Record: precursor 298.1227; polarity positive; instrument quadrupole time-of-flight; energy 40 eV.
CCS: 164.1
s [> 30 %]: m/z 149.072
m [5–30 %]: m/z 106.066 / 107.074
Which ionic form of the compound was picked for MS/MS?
[M+H]+
Monoisotopic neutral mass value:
297.1147
Assigned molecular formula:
C13H19N3O3S
Fragment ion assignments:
149.072 C8H9N2O+, 107.074 C7H9N+, 106.066 C7H8N+
SMILES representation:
N(C)(C(=O)NCc1ccc(C)nc1)C1CCS(=O)(=O)C1
